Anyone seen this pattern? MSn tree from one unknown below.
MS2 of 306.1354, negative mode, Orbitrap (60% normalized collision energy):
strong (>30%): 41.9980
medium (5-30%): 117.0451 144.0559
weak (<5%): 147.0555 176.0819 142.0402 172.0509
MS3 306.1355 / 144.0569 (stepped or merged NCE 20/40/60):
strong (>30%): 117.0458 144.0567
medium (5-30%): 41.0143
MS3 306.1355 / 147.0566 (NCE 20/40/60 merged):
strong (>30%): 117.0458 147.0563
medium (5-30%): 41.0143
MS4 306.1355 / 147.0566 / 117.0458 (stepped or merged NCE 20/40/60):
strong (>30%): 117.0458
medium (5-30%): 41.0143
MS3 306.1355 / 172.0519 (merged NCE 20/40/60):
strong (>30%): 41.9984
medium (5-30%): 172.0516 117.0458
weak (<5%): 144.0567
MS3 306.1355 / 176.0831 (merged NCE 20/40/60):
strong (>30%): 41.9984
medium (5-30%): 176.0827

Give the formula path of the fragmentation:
C17H16N5O-, minus C9H10N2O gives C8H6N3-
C17H16N5O-, minus C9H9N3 gives C8H7N2O-, minus CH2O gives C7H5N2-
C17H16N5O-, minus C8H10N2 gives C9H6N3O-
C17H16N5O-, minus C8H6N2 gives C9H10N3O-
Q: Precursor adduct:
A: [M-H]-
Q: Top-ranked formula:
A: C17H17N5O
Q: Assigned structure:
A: Cc1cc(C(=O)NCc2nc3ccccc3[nH]2)nc(C2CC2)n1
